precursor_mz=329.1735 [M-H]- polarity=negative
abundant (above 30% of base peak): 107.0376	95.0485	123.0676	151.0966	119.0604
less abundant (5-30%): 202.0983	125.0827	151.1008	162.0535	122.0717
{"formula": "C16H22N6O2", "fragments": "202.0983 C11H12N3O-; 151.1008 C7H11N4-; 125.0827 C5H9N4-; 123.0676 C5H7N4-; 122.0717 C6H8N3-; 119.0604 C7H7N2-; 107.0376 C4H3N4-", "rdbe": "9", "smiles": "COc1ncccc1CCNC(=O)C1Cn2c(C)nnc2CN1C", "name": "N-[2-(2-methoxypyridin-3-yl)ethyl]-3,7-dimethyl-5H,6H,7H,8H-[1,2,4]triazolo[4,3-a]pyrazine-6-carboxamide", "instrument": "Bruker timsTOF Pro 2", "collision_energy": "40 eV", "ccs": "180.7"}
